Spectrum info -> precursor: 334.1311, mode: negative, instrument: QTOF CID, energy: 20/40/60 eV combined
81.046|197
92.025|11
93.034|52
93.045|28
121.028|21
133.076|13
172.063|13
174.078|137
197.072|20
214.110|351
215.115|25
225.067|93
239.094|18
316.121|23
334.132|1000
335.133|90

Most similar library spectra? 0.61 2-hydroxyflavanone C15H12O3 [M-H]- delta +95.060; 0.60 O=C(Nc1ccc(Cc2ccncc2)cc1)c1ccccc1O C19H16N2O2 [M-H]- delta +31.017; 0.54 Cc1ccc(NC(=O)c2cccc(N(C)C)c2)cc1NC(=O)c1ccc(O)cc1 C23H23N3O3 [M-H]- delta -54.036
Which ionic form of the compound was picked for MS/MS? [M-H]-
Neutral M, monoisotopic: 335.1382
Candidate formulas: C18H17N5O2 (+0.5 ppm), C14H22FNO7 (+1.0 ppm), C15H21ClF3N3 (+2.3 ppm), C9H24F2N5O2PS (+8.2 ppm); 48 CHNOPSFCl formulas within 10 ppm
Determine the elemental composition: C18H17N5O2
Determine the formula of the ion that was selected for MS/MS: C18H16N5O2-
Top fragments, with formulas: 225.067 C13H9N2O2-; 93.034 C6H5O-
Output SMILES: O=C(NCc1nncn1C1CC1)c1ccccc1Oc1cccnc1
